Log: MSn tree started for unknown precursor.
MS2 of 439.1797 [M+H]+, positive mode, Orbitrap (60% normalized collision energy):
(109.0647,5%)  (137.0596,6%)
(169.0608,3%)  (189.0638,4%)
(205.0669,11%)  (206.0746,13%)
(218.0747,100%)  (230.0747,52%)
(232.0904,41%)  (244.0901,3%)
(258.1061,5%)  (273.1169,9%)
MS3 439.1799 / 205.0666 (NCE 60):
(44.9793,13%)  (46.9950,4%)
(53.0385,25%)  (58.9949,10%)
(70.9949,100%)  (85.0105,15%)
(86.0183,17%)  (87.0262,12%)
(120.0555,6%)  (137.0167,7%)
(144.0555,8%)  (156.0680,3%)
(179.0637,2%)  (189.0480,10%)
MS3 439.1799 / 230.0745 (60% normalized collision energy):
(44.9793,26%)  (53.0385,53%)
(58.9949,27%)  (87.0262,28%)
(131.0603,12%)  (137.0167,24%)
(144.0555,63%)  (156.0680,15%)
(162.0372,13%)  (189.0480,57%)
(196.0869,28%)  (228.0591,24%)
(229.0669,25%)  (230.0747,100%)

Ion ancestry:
C23H27N4O3S+, minus C13H16NO3 gives C10H11N3S+
C23H27N4O3S+, minus C11H15NO3 gives C12H12N3S+
1. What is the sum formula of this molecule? C23H26N4O3S
2. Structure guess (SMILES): Cc1nc(-c2ccc(N3CCN(C(=O)COc4ccc(OC)cc4)CC3)nc2)sc1C
3. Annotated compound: 1-{4-[5-(4,5-DIMETHYL-1,3-THIAZOL-2-YL)PYRIDIN-2-YL]PIPERAZIN-1-YL}-2-(4-METHOXYPHENOXY)ETHAN-1-ONE
